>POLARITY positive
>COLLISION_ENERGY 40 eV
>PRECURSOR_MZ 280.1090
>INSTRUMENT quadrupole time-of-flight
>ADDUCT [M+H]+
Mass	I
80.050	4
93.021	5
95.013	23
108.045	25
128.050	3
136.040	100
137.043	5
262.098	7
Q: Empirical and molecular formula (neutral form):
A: C16H13N3O2
Q: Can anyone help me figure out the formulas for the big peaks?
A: 262.098 C16H12N3O+, 136.040 C7H6NO2+, 108.045 C6H6NO+
Q: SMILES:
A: COc1ccc(C(=O)Nc2cccc3cccnc23)cn1
Q: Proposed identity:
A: 6-methoxy-N-(quinolin-8-yl)pyridine-3-carboxamide
